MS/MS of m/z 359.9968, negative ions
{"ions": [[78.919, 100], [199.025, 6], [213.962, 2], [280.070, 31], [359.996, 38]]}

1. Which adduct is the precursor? [M-H]-
2. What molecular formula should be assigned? C13H11BrF3N3O
3. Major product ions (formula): 280.070 C13H9F3N3O-; 78.919 Br-
4. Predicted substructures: amide, benzene ring, pyrazole, trifluoromethyl, aryl bromide
5. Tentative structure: CCc1n[nH]c(NC(=O)c2cccc(C(F)(F)F)c2)c1Br
6. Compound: N-(4-bromo-3-ethyl-1H-pyrazol-5-yl)-3-(trifluoromethyl)benzamide
7. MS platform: Bruker timsTOF Pro 2
8. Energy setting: stepped 20/40/60 eV
9. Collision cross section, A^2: 167.8
